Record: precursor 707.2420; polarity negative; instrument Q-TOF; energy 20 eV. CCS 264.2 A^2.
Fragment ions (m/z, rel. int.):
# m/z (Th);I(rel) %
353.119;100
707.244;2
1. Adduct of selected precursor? [2M-H]-
2. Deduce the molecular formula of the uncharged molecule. C16H22N2O5S
